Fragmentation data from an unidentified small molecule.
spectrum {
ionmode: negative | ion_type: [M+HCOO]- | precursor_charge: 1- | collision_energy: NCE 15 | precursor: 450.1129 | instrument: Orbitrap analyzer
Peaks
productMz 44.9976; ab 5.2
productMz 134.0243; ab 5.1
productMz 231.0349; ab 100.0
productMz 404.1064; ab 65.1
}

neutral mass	405.1147
precursor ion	C23H20N3O5S-
fragments	404.1064 C22H18N3O3S-, 134.0243 C7H4NO2-
neutral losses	CH2O2 (formic acid from the adduct) to 404.1064
formula	C22H19N3O3S
rdbe	15
groups	amide, benzene ring, thiophene
name	N-(4-{[5-(2-METHYLPHENYL)-1,3,4-OXADIAZOL-2-YL]METHOXY}PHENYL)-2-(THIOPHEN-2-YL)ACETAMIDE
smiles	Cc1ccccc1-c1nnc(COc2ccc(NC(=O)Cc3cccs3)cc2)o1
